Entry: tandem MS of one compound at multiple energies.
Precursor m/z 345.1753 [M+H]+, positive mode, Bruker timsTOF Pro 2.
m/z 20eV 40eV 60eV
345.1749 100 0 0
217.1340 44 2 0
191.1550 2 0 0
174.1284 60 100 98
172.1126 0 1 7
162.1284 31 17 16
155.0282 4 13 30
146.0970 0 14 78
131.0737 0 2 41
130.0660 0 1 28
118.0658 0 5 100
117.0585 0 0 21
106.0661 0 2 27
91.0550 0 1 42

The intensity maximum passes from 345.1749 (C18H25N4OS+) at low energy to 118.0658 (C8H8N+) at high energy.
fragments	217.1340 C13H17N2O+; 174.1284 C12H16N+; 162.1284 C11H16N+; 155.0282 C6H7N2OS+; 146.0970 C10H12N+; 131.0737 C9H9N+; 130.0660 C9H8N+; 118.0658 C8H8N+
formula	C18H24N4OS
smiles	Cc1ncsc1CNC(=O)NCc1ccccc1N1CCCCC1
name	3-[(4-methyl-1,3-thiazol-5-yl)methyl]-1-{[2-(piperidin-1-yl)phenyl]methyl}urea
